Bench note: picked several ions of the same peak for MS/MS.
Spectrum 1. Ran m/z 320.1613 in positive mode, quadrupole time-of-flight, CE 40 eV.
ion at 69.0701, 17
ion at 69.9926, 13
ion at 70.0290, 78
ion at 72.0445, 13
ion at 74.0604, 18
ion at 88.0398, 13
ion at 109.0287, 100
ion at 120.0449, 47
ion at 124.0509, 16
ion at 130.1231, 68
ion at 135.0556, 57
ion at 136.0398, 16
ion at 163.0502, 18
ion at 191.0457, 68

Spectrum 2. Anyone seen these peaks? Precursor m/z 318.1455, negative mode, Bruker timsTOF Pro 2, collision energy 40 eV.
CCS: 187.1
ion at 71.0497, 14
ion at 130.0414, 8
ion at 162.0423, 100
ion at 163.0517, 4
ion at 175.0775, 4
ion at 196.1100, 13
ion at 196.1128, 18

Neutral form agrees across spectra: 319.1540 from 320.1613 as [M+H]+; 319.1528 from 318.1455 as [M-H]-.
Q: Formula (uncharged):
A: C16H21N3O4
Q: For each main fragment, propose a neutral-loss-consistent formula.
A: from the [M-H]- precursor, 196.1100 C9H14N3O2-, 163.0517 C8H7N2O2-, 162.0423 C8H6N2O2-, 71.0497 C4H7O-
Q: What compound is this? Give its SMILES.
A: CCCC1CN(C(=O)Nc2cc(-c3ccoc3C)on2)CCO1
